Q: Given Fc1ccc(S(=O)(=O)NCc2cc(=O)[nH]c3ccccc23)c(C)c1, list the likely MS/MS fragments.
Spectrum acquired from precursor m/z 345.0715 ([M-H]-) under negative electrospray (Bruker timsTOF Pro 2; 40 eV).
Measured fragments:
Mz: 79.9800 | i: 3 / Mz: 109.0455 | i: 100 / Mz: 116.0512 | i: 8 / Mz: 124.0567 | i: 5
Mz: 125.0417 | i: 2 / Mz: 144.0453 | i: 44 / Mz: 169.0403 | i: 9 / Mz: 173.0074 | i: 74
Mz: 173.0720 | i: 2 / Mz: 188.0183 | i: 63 / Mz: 345.0724 | i: 3
